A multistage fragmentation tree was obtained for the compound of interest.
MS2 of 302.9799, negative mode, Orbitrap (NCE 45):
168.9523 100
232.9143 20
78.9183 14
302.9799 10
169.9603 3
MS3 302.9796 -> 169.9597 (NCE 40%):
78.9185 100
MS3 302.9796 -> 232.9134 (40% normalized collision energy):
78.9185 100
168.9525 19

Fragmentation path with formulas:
C10H12BrN2O2S- -(C4H8N)-> C6H4BrNO2S-
Which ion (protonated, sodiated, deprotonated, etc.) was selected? [M-H]-
Elemental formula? C10H13BrN2O2S
Structure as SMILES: O=S(=O)(Nc1ccc(Br)cc1)N1CCCC1
